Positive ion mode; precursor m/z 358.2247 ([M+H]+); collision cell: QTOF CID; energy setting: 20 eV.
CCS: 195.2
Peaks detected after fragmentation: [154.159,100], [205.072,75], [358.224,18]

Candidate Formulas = C19H27N5O2 (+2.7 ppm), C19H35NOS2 (+4.0 ppm), C16H31ClF3N3 (+4.4 ppm); 29 CHNOPSFCl formulas within 10 ppm
Formula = C19H27N5O2
Fragments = 205.072 C9H9N4O2+, 154.159 C10H20N+
Groups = amide, pyrrolidine, pyrazole, pyrimidine
Name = 6-[3-(3-cyclohexylpyrrolidin-1-yl)-3-oxopropyl]-1-methyl-1H,4H,5H-pyrazolo[3,4-d]pyrimidin-4-one
Smiles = C(CC(=O)N1CCC(C2CCCCC2)C1)c1nc2c(cnn2C)c(=O)[nH]1
